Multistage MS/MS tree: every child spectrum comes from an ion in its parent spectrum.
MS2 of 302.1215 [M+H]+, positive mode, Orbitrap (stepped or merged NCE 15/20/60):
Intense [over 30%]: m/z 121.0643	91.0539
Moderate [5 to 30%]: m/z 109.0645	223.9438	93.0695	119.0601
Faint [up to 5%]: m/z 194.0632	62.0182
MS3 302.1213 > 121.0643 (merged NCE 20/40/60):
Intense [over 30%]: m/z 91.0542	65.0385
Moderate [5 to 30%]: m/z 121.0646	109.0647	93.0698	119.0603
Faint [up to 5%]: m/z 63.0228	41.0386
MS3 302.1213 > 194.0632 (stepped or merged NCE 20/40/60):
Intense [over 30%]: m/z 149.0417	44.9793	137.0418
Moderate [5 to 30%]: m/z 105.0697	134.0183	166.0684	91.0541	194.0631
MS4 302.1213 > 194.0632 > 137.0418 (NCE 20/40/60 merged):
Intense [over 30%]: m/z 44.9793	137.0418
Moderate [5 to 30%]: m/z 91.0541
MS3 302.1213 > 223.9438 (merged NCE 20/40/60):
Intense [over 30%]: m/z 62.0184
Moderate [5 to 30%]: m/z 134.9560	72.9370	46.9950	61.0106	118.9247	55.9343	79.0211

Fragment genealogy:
C17H20NO2S+ -(C9H11NOS)-> C8H9O+
C17H20NO2S+ -(C7H8O)-> C10H12NOS+ -(C2H3NO)-> C8H9S+
- Deduce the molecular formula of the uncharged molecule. C17H19NO2S
- Which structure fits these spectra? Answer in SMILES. COc1ccccc1CNC(=O)CSc1ccc(C)cc1
